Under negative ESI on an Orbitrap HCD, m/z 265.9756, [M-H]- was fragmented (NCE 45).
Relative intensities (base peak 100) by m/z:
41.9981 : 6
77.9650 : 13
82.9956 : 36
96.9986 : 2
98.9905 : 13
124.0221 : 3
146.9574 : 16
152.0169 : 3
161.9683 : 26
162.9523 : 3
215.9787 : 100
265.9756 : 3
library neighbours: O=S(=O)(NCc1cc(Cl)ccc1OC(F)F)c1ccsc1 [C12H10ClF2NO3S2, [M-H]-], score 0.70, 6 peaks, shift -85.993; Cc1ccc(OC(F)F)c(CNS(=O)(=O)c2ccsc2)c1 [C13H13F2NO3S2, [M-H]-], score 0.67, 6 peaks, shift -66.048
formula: C8H7F2NO3S2
fragments: 215.9787 C7H6NO3S2-; 161.9683 C4H4NO2S2-; 146.9574 C4H3O2S2-; 82.9956 C4H3S-; 77.9650 NO2S-; 41.9981 CNO-
smiles: O=C(NS(=O)(=O)c1cccs1)C1CC1(F)F
